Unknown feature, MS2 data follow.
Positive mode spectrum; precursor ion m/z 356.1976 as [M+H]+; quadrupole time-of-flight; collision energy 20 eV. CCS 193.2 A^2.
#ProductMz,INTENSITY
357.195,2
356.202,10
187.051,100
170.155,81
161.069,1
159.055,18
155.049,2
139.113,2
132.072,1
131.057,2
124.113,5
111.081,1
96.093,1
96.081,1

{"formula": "C20H25N3O3", "smiles": "CCOC1CC(N(C)C(=O)Cn2c(=O)cnc3ccccc32)C12CCC2"}
